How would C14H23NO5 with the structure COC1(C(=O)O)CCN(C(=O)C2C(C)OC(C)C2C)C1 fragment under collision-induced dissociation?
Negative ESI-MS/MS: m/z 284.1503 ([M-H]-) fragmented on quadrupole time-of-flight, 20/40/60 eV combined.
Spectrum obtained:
112.0772 / 207 <C6H10NO->; 156.1033 / 128 <C8H14NO2->; 196.1340 / 251 <C11H18NO2->; 208.1336 / 39 <C12H18NO2->; 240.1612 / 630 <C13H22NO3->; 284.1516 / 1000 <C14H22NO5->
Collision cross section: 172.1
